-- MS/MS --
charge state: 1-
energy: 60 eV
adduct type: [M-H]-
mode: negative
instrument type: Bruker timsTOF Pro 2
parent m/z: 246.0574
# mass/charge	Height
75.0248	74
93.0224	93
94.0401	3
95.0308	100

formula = C13H10FNO3
smiles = O=C(O)c1ccc(OCc2ccccc2F)nc1
name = 6-[(2-fluorophenyl)methoxy]pyridine-3-carboxylic acid
